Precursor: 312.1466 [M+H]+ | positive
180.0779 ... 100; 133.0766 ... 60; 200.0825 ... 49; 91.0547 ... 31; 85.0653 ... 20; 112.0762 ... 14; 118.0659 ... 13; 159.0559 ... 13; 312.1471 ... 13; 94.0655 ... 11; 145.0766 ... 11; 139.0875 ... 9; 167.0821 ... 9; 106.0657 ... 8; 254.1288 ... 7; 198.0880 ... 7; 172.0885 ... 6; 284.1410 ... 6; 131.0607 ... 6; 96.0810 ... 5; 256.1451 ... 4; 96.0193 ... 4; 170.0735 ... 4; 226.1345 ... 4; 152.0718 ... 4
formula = C16H17N5O2
fragments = 159.0559 C9H7N2O+, 133.0766 C8H9N2+, 131.0607 C8H7N2+, 91.0547 C7H7+, 85.0653 C5H9O+
smiles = Cc1ccc(-c2noc(-c3cn(CC4(C)COC4)nn3)n2)cc1
instrument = Bruker timsTOF Pro 2
collision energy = 20/40/60 eV combined
ccs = 256.0
